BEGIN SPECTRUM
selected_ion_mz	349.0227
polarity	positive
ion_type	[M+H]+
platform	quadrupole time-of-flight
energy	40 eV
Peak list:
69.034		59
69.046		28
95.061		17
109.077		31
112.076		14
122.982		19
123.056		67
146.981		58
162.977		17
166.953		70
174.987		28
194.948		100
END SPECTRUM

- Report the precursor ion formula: C13H12ClF2N2O3S+
- formula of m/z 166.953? C5H2ClF2S+
- Neutral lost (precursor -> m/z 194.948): C7H10N2O2
- Which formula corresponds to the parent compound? C13H11ClF2N2O3S
- RDBE: 8
- Predicted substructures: aniline nitrogen, sulfonamide, benzene ring, aryl fluoride, aryl chloride
- Report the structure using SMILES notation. c1cc(F)c(F)c(S(=O)(=O)Nc2c(C)noc2C2CC2)c1Cl
